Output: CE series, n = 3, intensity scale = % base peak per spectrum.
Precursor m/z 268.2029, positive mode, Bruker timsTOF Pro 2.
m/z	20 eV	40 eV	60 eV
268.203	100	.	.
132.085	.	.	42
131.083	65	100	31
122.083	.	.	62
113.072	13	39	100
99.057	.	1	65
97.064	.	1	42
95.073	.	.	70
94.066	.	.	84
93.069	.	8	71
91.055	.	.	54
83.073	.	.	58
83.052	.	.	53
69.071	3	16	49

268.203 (C14H26N3O2+) rules the low-energy spectrum, and 113.072 (C5H9N2O+) rules the high-energy one.
ADDUCT	[M+H]+
FRAGMENTS	122.083 C7H10N2+, 113.072 C5H9N2O+, 99.057 C4H7N2O+, 97.064 C6H9O+, 95.073 C6H9N+, 94.066 C6H8N+, 93.069 C7H9+, 91.055 C7H7+
FORMULA	C14H25N3O2
SMILES	CNC(=O)NC1CN(C(=O)C2(CC(C)C)CCC2)C1
